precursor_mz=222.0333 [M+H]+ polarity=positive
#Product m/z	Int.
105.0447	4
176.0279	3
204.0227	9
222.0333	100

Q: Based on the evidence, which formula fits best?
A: C9H7N3O2S
Q: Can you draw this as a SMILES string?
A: O=C(O)c1csc(Nc2ccccn2)n1
Q: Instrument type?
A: Orbitrap ID-X
Q: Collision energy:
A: NCE 20
